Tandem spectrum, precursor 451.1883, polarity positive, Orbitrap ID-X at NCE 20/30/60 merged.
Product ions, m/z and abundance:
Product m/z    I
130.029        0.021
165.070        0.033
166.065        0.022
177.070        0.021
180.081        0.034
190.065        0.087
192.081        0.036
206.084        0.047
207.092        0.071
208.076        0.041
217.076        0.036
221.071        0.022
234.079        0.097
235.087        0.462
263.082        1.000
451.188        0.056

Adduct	[M+H]+
Neutral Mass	450.1804
Precursor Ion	C26H23N6O2+
Formula	C26H22N6O2
Groups	amide, aniline nitrogen, nitrile, benzene ring, pyridine, piperazine
Smiles	O=c1[nH]nc(Cc2cccc(C(=O)N3CCN(c4ncccc4C#N)CC3)c2)c2ccccc12
